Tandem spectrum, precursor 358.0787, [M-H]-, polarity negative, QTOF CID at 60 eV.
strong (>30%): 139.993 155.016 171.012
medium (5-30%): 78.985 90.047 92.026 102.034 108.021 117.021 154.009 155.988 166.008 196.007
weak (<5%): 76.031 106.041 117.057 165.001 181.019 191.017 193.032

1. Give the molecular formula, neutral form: C15H21NO5S2
2. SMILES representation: COC1CC(NS(=O)(=O)c2ccc(S(C)(=O)=O)cc2)C12CCC2
